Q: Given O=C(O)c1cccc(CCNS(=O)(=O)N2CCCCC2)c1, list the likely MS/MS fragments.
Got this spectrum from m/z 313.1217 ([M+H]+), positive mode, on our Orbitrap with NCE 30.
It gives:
strong (>30%): 82.0650 [C5H8N+] 83.0729 [C5H9N+] 84.0807 [C5H10N+] 98.0600 295.1112 [C14H19N2O3S+]
medium (5-30%): 70.0650 [C4H8N+] 100.0756 131.0491 [C9H7O+] 133.0648 [C9H9O+] 146.0270 [C5H8NO2S+] 148.0426 [C5H10NO2S+] 148.0756 [C9H10NO+] 149.0597 [C9H9O2+] 150.0913 [C9H12NO+] 162.0915 231.1492
